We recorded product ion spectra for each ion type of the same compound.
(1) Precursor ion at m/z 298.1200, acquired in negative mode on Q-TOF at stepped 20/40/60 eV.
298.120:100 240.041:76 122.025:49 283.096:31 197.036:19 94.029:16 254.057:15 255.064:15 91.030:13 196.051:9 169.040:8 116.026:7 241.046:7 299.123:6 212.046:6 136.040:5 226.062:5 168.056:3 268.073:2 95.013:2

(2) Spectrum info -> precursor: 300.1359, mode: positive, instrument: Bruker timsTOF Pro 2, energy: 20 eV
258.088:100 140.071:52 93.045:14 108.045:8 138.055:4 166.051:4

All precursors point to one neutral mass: 299.1273 from 298.1200 as [M-H]-; 299.1286 from 300.1359 as [M+H]+.
- What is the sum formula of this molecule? C16H17N3O3
- Major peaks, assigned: from the [M-H]- precursor, 283.096 C15H13N3O3-, 255.064 C13H9N3O3-, 254.057 C13H8N3O3-, 240.041 C12H6N3O3-, 94.029 C5H4NO-
- Annotation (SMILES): C(C)(C)Oc1cc(NC(=O)c2cc(C#N)c[nH]2)ccc1OC
